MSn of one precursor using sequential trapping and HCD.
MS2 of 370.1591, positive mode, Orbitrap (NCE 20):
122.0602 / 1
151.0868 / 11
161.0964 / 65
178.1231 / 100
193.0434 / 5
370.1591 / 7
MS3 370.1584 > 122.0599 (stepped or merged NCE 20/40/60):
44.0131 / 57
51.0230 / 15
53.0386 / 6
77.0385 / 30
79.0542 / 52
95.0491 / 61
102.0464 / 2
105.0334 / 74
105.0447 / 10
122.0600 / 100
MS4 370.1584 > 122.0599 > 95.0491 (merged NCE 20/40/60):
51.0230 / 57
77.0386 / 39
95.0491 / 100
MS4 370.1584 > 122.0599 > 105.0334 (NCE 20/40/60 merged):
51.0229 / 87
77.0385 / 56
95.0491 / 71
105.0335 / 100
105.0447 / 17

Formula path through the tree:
C20H24N3O2S+ -(C13H16N2OS)-> C7H8NO+ -(CHN)-> C6H7O+
C20H24N3O2S+ -(C13H16N2OS)-> C7H8NO+ -(H3N)-> C7H5O+
1. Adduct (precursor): [M+H]+
2. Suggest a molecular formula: C20H23N3O2S
3. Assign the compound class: Benzenoids > Benzene and substituted derivatives > N-phenylthioureas
4. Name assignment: Tenovin-1
5. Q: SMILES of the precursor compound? CC(=O)Nc1ccc(NC(=S)NC(=O)c2ccc(C(C)(C)C)cc2)cc1
